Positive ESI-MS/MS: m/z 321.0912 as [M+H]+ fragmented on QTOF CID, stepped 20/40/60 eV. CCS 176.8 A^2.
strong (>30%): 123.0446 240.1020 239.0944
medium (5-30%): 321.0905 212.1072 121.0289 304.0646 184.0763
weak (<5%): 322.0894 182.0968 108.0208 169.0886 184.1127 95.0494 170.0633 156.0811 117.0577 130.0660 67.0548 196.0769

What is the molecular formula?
C15H16N2O4S
Report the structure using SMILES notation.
CCc1ccc(C(=O)N2CCc3ccc(S(N)(=O)=O)cc32)o1
